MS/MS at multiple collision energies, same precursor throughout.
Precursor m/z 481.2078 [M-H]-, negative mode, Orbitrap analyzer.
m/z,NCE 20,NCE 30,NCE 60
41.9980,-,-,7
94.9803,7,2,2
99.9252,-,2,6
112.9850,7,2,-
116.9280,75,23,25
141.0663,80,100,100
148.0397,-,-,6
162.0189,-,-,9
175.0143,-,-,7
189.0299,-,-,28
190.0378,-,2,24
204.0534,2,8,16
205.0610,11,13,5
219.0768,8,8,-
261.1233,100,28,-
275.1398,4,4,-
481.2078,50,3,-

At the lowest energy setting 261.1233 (C14H17N2O3-) is the base peak; at the highest, 141.0663 (C6H9N2O2-) is.
Which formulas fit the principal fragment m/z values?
261.1233 C14H17N2O3-; 205.0610 C10H9N2O3-; 204.0534 C10H8N2O3-; 190.0378 C9H6N2O3-; 189.0299 C9H5N2O3-; 141.0663 C6H9N2O2-
Formula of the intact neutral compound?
C25H30N4O6
Predicted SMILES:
COc1cc2ncn(CC(=O)NC(C(=O)NCCc3ccc(O)cc3)C(C)C)c(=O)c2cc1OC
